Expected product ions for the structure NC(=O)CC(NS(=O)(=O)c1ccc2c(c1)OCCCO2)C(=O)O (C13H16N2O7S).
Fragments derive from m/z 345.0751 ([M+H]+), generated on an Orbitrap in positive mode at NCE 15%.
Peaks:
x <- c(44.0494, 70.0285, 87.0550, 213.0218, 299.0703, 345.0753)
relInt <- c(3, 7, 100, 28, 9, 3)
